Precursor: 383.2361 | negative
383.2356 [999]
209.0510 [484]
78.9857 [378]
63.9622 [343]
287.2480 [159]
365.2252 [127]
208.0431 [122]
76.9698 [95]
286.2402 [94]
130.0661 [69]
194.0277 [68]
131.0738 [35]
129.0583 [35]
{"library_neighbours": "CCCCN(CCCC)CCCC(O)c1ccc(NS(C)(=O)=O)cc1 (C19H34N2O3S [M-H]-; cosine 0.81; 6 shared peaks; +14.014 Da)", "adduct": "[M-H]-", "candidate_formulas": "C14H37N6O2PS (-0.7 ppm), C21H37O4P (+1.1 ppm), C18H38F2N2S2 (-2.8 ppm), C20H36N2O3S (-3.4 ppm), C15H34ClFN6O2 (+4.7 ppm); 22 CHNOPSFCl formulas within 5 ppm", "formula": "C20H36N2O3S", "smiles": "CCCCCCCN(CC)CCCC(O)c1ccc(NS(C)(=O)=O)cc1", "name": "Ibutilide", "instrument": "Orbitrap ID-X, MSn scans merged into one pseudo-MS2", "collision_energy": "merged NCE 20/40/45/60"}
